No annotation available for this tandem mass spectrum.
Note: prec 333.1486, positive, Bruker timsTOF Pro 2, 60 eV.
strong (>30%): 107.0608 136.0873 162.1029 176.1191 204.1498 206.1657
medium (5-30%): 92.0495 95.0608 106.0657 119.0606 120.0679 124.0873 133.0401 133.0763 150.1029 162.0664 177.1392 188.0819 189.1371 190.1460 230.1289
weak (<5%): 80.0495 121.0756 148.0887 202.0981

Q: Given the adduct [M+H]+, what is the neutral mass? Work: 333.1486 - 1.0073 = 332.1413 Da.
58 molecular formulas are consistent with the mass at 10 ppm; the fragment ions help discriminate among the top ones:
C15H20N6OS -1.8 ppm, 100%
C17H21ClN4O +2.8 ppm, 100%
C16H21N4O2P +3.3 ppm, 100%
The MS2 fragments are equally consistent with C17H21ClN4O and with C15H20N6OS; C17H21ClN4O is the formula (+2.8 ppm, RDBE 9).
Diagnostic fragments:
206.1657 C12H20N3+, loss of C5H2ClNO
204.1498 C12H18N3+, loss of C5H4ClNO
162.1029 C9H12N3+, loss of C8H10ClNO
136.0873 C7H10N3+, loss of C10H12ClNO
107.0608 C6H7N2+, loss of C11H15ClN2O
Fragments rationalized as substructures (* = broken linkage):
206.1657 *NCc1ccc(N2CCC(C)CC2)nc1
204.1498 *NCc1ccc(N2CCC(C)CC2)nc1
107.0608 *NCc1ccc(*)nc1
Conclusion: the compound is CC1CCN(c2ccc(CNC(=O)c3cc(Cl)c[nH]3)cn2)CC1, formula C17H21ClN4O.
